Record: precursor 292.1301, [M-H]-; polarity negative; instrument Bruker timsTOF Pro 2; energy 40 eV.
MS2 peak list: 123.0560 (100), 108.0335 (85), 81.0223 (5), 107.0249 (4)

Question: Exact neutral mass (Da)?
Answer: 293.1376
Question: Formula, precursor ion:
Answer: C14H18N3O4-
Question: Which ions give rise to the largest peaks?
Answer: 123.0560 C6H7N2O-; 108.0335 C5H4N2O-; 107.0249 C5H3N2O-; 81.0223 C4H3NO-
Question: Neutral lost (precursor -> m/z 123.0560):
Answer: C8H11NO3
Question: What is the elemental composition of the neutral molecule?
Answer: C14H19N3O4
Question: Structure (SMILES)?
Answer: COc1cc(NC(=O)NC2CCC(C(=O)O)CC2)ccn1
